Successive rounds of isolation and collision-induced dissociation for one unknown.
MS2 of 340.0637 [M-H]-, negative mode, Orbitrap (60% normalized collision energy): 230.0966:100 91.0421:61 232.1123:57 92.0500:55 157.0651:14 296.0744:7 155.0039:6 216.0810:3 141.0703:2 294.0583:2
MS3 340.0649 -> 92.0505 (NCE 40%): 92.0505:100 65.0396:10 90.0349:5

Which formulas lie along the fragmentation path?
C18H14NO4S- -(C12H8O4S)-> C6H6N-
Q: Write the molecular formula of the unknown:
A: C18H15NO4S
Q: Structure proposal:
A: Cc1ccc(S(=O)(=O)Nc2ccccc2C(=O)O)c2ccccc12
